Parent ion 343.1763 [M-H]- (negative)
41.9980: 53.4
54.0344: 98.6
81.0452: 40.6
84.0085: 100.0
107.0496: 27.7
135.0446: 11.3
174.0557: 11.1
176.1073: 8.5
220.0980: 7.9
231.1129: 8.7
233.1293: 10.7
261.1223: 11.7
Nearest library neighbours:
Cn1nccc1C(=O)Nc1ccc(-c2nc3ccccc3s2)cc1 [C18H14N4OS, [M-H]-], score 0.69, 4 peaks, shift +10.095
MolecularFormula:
C18H24N4O3
Determine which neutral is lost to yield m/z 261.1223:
C4H6N2
Determine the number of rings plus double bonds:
9
Putative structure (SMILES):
Cc1cc(C(=O)NCC(O)c2ccnn2C)ccc1N1CCOCC1
Which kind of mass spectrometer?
Orbitrap ID-X
Which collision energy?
NCE 60%
